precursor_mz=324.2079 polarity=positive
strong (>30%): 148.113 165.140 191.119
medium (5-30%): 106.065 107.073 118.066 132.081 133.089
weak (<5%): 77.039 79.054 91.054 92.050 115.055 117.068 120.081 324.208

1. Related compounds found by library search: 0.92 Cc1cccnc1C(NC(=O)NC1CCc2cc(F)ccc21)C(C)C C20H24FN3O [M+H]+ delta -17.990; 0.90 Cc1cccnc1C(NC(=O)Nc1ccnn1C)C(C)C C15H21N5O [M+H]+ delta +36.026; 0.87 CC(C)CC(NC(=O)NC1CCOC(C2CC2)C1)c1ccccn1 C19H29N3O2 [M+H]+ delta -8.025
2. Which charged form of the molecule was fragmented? [M+H]+
3. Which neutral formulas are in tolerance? C20H25N3O (+2.7 ppm), C10H26FN9S (-3.0 ppm), C15H31FNO3P (-6.0 ppm); 16 CHNOPSFCl formulas within 10 ppm
4. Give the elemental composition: C20H25N3O
5. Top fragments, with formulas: 191.119 C11H15N2O+, 165.140 C10H17N2+, 148.113 C10H14N+
6. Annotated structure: Cc1cccnc1C(NC(=O)NC1Cc2ccccc2C1)C(C)C
7. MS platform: Bruker timsTOF Pro 2
8. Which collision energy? 20/40/60 eV combined
9. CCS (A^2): 181.4
